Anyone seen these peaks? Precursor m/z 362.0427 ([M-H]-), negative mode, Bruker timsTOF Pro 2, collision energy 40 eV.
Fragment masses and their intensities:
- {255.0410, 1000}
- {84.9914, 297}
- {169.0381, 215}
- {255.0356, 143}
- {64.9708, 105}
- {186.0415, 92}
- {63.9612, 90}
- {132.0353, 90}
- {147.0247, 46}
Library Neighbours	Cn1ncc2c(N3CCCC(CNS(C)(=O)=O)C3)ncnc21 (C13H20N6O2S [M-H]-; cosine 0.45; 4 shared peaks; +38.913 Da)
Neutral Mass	363.0501
Candidate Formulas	C13H12F3N3O4S (-0.2 ppm), C11H9N9O4S (+0.4 ppm), C17H14ClNO6 (-2.7 ppm), C11H12ClF2N7OS (+5.3 ppm), C13H13ClF3N5S (-9.0 ppm); 135 CHNOPSFCl formulas within 10 ppm
Formula	C13H12F3N3O4S
Precursor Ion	C13H11F3N3O4S-
Smiles	CN1CCC(c2nc(-c3ccc(OC(F)(F)F)cc3)no2)S1(=O)=O
